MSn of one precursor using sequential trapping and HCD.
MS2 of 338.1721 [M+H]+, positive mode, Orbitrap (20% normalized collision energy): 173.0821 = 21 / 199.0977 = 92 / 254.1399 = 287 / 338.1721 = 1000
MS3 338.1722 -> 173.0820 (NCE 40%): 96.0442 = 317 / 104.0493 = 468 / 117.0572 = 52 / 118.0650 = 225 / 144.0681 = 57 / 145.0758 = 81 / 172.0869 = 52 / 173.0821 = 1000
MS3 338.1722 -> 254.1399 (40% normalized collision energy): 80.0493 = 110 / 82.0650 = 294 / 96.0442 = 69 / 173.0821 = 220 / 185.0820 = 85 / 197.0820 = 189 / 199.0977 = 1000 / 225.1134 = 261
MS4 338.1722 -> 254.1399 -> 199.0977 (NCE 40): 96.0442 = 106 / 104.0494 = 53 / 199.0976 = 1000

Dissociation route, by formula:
C17H20N7O+ -(C8H11N3O)-> C9H9N4+
C17H20N7O+ -(C3H4N2O)-> C14H16N5+ -(C3H5N)-> C11H11N4+
Formula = C17H19N7O
Smiles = N1(Cc2nc(C)no2)CCN(c2ccc(-c3ccccn3)nn2)CC1
